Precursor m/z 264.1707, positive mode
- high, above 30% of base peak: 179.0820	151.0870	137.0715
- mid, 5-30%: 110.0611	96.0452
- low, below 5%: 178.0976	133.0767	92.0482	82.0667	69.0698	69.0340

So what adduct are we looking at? [M+H]+
Q: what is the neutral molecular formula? C14H21N3O2
Which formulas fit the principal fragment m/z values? 179.0820 C9H11N2O2+, 151.0870 C8H11N2O+, 137.0715 C7H9N2O+
Calculate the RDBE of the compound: 6
Give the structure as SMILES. Cc1nc(C)c(CCC(=O)NC(C)C2CC2)c(=O)[nH]1
Instrument: Bruker timsTOF Pro 2
Collision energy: 40 eV
CCS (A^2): 166.3
